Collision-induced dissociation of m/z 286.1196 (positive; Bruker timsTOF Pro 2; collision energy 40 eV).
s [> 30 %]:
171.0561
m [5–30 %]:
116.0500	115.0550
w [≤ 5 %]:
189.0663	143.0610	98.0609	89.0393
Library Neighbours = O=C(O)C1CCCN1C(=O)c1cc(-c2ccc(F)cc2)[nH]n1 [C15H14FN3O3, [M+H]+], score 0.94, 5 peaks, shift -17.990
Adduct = [M+H]+
Neutral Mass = 285.1113
Formula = C15H15N3O3
Rdbe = 10
Smiles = O=C(O)C1CCN(C(=O)c2cc(-c3ccccc3)[nH]n2)C1
Name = 1-(5-phenyl-1H-pyrazole-3-carbonyl)pyrrolidine-3-carboxylic acid
